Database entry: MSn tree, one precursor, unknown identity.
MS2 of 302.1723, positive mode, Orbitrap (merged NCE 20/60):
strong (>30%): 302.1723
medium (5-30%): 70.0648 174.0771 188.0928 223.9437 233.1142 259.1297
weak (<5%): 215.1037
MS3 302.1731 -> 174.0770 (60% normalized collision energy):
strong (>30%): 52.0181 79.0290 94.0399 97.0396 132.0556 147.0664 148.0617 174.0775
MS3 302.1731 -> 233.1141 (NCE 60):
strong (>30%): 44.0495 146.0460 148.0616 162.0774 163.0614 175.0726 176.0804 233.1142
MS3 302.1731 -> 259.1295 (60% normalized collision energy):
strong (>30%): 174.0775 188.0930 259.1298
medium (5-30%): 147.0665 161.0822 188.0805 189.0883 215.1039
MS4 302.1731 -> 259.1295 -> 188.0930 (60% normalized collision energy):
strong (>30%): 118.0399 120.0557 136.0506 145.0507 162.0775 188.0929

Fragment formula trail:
C14H20N7O+ -(C6H12N2O)-> C8H8N5+
C14H20N7O+ -(C2H5N)-> C12H15N6O+
By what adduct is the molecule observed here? [M+NH4]+
What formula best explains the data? C14H16N6O
What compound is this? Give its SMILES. Cn1ncc2c(Nc3ccccc3)nc(NCCO)nc21
